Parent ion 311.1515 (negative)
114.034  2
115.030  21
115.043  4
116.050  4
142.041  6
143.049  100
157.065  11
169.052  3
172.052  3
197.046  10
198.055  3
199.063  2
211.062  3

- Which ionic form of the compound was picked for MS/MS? [M-H]-
- Formula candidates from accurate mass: C17H20N4O2 (+0.5 ppm), C13H25FO7 (+1.1 ppm), C13H28O6S (-6.0 ppm), C13H26ClFN2O3 (-9.0 ppm), C13H16N10 (+9.1 ppm); 31 CHNOPSFCl formulas within 10 ppm
- Determine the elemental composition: C17H20N4O2
- Calculated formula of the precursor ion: C17H19N4O2-
- Sum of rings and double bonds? 10
- Which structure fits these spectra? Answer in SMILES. O=C(c1cccc(-c2ncn[nH]2)c1)N1CCOC2(CCCC2)C1
- So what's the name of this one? 9-[3-(1H-1,2,4-triazol-5-yl)benzoyl]-6-oxa-9-azaspiro[4.5]decane
- Which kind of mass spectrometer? Bruker timsTOF Pro 2
- Energy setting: 60 eV
- CCS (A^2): 178.1
